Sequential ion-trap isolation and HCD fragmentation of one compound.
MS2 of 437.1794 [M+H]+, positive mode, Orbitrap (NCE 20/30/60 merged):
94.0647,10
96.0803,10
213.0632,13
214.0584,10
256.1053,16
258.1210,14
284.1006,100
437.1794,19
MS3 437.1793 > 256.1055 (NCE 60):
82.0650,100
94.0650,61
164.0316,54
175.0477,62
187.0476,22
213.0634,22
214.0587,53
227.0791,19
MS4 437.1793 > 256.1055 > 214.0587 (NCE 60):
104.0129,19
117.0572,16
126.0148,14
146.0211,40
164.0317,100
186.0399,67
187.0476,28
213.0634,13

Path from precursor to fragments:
C21H24F3N4O3+ -(C9H11NO3)-> C12H13F3N3+ -(C3H6)-> C9H7F3N3+
formula	C21H23F3N4O3
smiles	COc1cccc(NC(=O)N2CCC3CN(c4ccc(C(F)(F)F)cn4)CC32)c1OC
